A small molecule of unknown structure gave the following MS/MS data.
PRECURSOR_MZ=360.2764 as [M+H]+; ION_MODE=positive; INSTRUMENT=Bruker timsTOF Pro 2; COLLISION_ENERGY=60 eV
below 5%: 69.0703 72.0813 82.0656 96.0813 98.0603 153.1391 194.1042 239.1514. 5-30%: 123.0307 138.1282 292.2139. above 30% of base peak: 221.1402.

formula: C20H33N5O
smiles: CC1CCN(c2nnc(C(=O)N3CCCC3)n2CCC2CC2)CC1(C)C
name: 1-[4-(2-cyclopropylethyl)-5-(pyrrolidine-1-carbonyl)-4H-1,2,4-triazol-3-yl]-3,3,4-trimethylpiperidine
